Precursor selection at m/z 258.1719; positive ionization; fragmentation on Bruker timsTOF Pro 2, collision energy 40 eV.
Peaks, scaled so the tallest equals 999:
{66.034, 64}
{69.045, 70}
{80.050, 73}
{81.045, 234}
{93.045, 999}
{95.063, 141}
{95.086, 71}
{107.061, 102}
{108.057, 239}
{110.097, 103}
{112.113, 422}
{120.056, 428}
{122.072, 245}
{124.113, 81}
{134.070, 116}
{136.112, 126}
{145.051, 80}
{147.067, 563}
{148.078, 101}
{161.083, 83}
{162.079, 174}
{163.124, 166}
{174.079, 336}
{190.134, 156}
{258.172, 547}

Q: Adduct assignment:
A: [M+H]+
Q: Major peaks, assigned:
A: 174.079 C8H8N5+; 162.079 C7H8N5+; 147.067 C7H7N4+; 122.072 C6H8N3+; 120.056 C6H6N3+; 112.113 C7H14N+; 108.057 C5H6N3+; 81.045 C4H5N2+
Q: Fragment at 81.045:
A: C4H5N2+
Q: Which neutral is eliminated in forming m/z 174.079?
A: C6H12
Q: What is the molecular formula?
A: C14H19N5
Q: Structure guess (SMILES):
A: c1cnn(-c2cncc(N3CCCCCCC3)n2)c1
